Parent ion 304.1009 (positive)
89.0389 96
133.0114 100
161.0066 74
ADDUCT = [M+H]+
NEUTRAL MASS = 303.0929
CANDIDATE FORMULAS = C10H23Cl2N3OS (-0.9 ppm), C16H17NO3S (+2.3 ppm), C15H20Cl2FN (-6.8 ppm); 45 CHNOPSFCl formulas within 10 ppm
FORMULA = C16H17NO3S
FRAGMENTS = 161.0066 C9H5OS+, 133.0114 C8H5S+
GROUPS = carboxylic acid; amide; benzene ring; thiophene
SMILES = s1c(C(=O)N(CC(C)C(=O)O)C2CC2)cc2ccccc12
NAME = 3-[1-(1-benzothiophen-2-yl)-N-cyclopropylformamido]-2-methylpropanoic acid
INSTRUMENT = Bruker timsTOF Pro 2
COLLISION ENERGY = 60 eV
